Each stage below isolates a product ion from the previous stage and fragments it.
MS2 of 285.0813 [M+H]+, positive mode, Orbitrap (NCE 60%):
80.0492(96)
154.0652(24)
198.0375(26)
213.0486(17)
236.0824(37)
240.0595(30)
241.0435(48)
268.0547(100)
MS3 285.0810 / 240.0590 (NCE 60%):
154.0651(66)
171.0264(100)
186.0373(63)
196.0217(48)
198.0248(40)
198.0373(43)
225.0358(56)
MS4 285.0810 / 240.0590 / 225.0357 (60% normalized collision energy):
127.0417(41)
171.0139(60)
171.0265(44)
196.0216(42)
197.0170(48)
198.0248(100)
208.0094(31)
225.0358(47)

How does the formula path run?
C14H13N4OS+, minus CH3NO gives C13H10N3S+, minus CH3 gives C12H7N3S+
FORMULA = C14H12N4OS
CLASS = Benzodiazines
SMILES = Cc1ccc2[nH]c(N)nc(=O)c2c1Sc1ccncc1
NAME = Nolatrexed
